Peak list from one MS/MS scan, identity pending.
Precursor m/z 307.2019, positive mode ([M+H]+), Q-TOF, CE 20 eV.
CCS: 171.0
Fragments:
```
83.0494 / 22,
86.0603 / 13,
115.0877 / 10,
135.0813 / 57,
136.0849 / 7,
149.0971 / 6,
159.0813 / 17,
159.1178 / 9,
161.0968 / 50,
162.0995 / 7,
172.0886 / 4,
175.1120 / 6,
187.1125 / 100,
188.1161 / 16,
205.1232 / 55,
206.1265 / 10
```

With [M+H]+ as the ion type, we get M = 307.2019 - 1.0073 = 306.1946.
The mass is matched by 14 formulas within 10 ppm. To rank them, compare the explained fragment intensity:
C17H26N2O3 +0.9 ppm, 97%
C13H22N8O +9.7 ppm, 90%
C10H23FN8O2 +6.0 ppm, 79%
C11H27N6O2P +4.3 ppm, 62%
Going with C17H26N2O3 here - most fragments fit it, +0.9 ppm off, RDBE 6.
MS2 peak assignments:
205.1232 C13H17O2+, loss of C4H10N2O
187.1125 C13H15O+, loss of C4H12N2O2
161.0968 C11H13O+, loss of C6H14N2O2
159.0813 C11H11O+, loss of C6H16N2O2
135.0813 C9H11O+, loss of C8H16N2O2
86.0603 C4H8NO+, loss of C13H19NO2
83.0494 C5H7O+, loss of C12H20N2O2
Fragment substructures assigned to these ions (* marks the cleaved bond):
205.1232 *Cc1ccc(C)cc1OCC1CCOC1
135.0813 *COc1cc(C)ccc1C*
86.0603 *C(=O)N(C)CC
83.0494 *CC1CCOC1
Conclusion: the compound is N(C)(CC)C(=O)NCc1ccc(C)cc1OCC1CCOC1, formula C17H26N2O3.
